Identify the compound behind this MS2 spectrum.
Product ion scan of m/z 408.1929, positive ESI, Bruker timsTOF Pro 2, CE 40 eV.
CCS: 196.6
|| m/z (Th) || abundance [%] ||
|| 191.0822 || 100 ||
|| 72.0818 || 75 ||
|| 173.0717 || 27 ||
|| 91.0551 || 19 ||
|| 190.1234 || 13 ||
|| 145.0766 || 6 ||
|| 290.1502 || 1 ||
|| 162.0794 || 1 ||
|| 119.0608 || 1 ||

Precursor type [M+H]+; M(neutral) = 408.1929 - 1.0073 = 407.1856 Da.
Got 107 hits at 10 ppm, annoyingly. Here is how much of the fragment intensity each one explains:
C20H26FN3O5 -0.1 ppm, 100%
C16H25N9O2S +1.1 ppm, 100%
C21H30NO5P -1.3 ppm, 100%
C23H25N3O4 +2.7 ppm, 100%
Candidate C23H25N3O4 preferred (+2.7 ppm, RDBE 13); candidates such as C20H26FN3O5 achieve the same coverage only with more heteroatom kinds.
The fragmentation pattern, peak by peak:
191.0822 C10H11N2O2+, loss of C13H15NO2
190.1234 C12H16NO+, loss of C11H10N2O3
173.0717 C10H9N2O+, loss of C13H17NO3
145.0766 C9H9N2+, loss of C14H17NO4
91.0551 C7H7+, loss of C16H19N3O4; benzyl/tropylium
72.0818 C4H10N+, loss of C19H16N2O4; valine immonium
It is {7-methyl-4-oxo-4H-pyrido[1,2-a]pyrimidin-2-yl}methyl 3-methyl-2-(2-phenylacetamido)butanoate, C23H25N3O4; SMILES string Cc1ccc2nc(COC(=O)C(NC(=O)Cc3ccccc3)C(C)C)cc(=O)n2c1.
